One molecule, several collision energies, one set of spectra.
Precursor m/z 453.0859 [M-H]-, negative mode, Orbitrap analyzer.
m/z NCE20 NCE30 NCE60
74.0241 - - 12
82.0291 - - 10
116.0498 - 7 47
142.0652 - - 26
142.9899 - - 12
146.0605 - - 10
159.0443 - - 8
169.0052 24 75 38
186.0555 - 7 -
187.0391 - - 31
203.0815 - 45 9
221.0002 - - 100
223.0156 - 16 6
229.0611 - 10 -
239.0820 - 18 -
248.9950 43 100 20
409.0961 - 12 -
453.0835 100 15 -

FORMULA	C23H19ClN2O6
CLASS	Organic acids and derivatives > Carboxylic acids and derivatives
SMILES	Cc1c(CC(=O)NC(Cc2c[nH]c3ccccc23)C(=O)O)c(=O)oc2cc(O)c(Cl)cc12
